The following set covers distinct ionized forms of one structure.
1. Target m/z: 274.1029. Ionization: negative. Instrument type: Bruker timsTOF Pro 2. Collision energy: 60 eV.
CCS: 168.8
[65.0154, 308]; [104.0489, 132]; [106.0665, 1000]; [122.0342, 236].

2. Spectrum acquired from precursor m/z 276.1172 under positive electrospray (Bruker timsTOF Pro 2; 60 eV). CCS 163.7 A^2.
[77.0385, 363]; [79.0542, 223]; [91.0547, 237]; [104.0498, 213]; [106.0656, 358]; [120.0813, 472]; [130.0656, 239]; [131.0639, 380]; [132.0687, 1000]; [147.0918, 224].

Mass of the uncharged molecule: 275.1102 from 274.1029 as [M-H]-; 275.1099 from 276.1172 as [M+H]+.
- Composition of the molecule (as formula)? C14H17N3OS
- Exercise: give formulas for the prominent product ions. from the [M+H]+ precursor, 91.0547 C7H7+; 79.0542 C6H7+; 77.0385 C6H5+
- Exam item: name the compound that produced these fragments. N-[3-methyl-1-(4-methylphenyl)-1H-pyrazol-5-yl]-2-(methylsulfanyl)acetamide
- Structure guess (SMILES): CSCC(=O)Nc1cc(C)nn1-c1ccc(C)cc1
